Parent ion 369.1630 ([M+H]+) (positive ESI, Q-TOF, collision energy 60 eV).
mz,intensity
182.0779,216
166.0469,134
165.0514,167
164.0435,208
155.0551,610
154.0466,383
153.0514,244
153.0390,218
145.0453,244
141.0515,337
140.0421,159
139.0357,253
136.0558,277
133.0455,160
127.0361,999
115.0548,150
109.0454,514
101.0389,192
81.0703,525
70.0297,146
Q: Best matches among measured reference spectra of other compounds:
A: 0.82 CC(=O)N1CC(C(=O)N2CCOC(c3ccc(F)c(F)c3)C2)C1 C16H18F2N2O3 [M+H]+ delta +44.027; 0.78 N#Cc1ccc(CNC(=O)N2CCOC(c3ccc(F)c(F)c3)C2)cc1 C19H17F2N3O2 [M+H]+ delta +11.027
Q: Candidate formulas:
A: C18H22F2N2O4 (+2.6 ppm), C16H19F3N6O (-4.1 ppm), C11H25FN8OS2 (-5.3 ppm); 80 CHNOPSFCl formulas within 10 ppm
Q: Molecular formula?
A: C18H22F2N2O4
Q: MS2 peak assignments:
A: 155.0551 C8H7F2N+, 154.0466 C8H6F2N+, 127.0361 C7H5F2+, 109.0454 C7H6F+, 81.0703 C6H9+
Q: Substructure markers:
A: 109.0454 = fluorobenzyl
Q: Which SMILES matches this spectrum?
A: C1(c2ccc(F)c(F)c2)CN(C(=O)NC2CCC(C(=O)O)CC2)CCO1
Q: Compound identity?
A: 4-{[2-(3,4-difluorophenyl)morpholine-4-carbonyl]amino}cyclohexane-1-carboxylic acid
